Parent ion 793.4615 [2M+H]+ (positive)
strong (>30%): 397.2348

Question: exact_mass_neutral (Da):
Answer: 396.2274
Question: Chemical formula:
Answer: C21H28N6O2
Question: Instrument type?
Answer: Bruker timsTOF Pro 2
Question: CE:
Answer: 20 eV
Question: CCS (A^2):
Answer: 285.0
